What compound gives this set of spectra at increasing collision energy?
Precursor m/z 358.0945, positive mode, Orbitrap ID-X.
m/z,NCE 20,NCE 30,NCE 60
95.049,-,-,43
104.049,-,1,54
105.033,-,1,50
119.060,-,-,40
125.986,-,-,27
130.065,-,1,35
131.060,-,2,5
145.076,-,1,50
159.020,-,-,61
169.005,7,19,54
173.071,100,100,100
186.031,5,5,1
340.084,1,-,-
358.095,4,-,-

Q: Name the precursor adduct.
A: [M+H]+
Q: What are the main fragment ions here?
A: 173.071 C10H9N2O+; 169.005 C8H6ClO2+; 145.076 C9H9N2+; 130.065 C9H8N+; 119.060 C7H7N2+; 105.033 C7H5O+; 104.049 C7H6N+
Q: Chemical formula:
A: C18H16ClN3O3
Q: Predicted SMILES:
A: COc1cc(Cl)cc(C(=O)NCCc2nnc(-c3ccccc3)o2)c1
